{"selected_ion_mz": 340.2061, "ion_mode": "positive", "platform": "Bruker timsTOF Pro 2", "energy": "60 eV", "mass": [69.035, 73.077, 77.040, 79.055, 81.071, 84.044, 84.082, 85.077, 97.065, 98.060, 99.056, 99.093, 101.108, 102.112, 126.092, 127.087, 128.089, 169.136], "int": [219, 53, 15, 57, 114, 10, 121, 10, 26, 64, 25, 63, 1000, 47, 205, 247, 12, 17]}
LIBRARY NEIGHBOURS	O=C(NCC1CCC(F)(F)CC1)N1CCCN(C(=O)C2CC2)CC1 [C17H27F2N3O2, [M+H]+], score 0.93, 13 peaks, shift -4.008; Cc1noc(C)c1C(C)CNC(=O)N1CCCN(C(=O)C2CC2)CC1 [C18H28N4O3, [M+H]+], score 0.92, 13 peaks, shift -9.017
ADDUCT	[M+H]+
CANDIDATE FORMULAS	C14H30FN3O3S (-1.1 ppm), C17H29N3O2S (+2.3 ppm), C10H26FN9OS (+6.8 ppm); 28 CHNOPSFCl formulas within 10 ppm
FORMULA	C17H29N3O2S
PRECURSOR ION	C17H30N3O2S+
FRAGMENTS	127.087 C6H11N2O+; 126.092 C7H12NO+; 101.108 C5H13N2+; 84.082 C5H10N+; 69.035 C4H5O+
SMILES	CSC1CCCC(NC(=O)N2CCCN(C(=O)C3CC3)CC2)C1
